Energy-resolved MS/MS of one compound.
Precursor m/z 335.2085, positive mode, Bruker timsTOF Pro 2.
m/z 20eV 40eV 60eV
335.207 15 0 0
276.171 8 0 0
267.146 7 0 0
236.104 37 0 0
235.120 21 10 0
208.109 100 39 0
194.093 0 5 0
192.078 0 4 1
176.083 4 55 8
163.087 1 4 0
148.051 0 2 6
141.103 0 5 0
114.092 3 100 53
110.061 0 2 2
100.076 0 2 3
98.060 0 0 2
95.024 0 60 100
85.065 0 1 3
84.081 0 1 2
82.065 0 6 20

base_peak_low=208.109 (C10H14N3O2+); base_peak_high=95.024 (C4H3N2O+)
{"adduct": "[M+H]+", "formula": "C17H26N4O3", "smiles": "CNC(=O)C1(COC)CCCN1C(=O)c1ccnn1C1CCCC1"}
